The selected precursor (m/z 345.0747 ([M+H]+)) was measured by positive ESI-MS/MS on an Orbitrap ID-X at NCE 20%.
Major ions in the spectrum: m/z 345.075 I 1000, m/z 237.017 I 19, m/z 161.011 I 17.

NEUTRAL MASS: 344.0676
CANDIDATE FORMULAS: C15H13N4O4P (-0.1 ppm), C16H13ClN4O3 (-0.6 ppm), C9H18ClF4N2O3P (-1.6 ppm), C10H14F2N2O9 (+2.0 ppm), C12H22FO4PS2 (-2.0 ppm); 55 CHNOPSFCl formulas within 5 ppm
FORMULA: C16H13ClN4O3
PRECURSOR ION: C16H14ClN4O3+
SMILES: COc1cnn(-c2cc(Oc3ccc(C)cc3)ncn2)c(=O)c1Cl
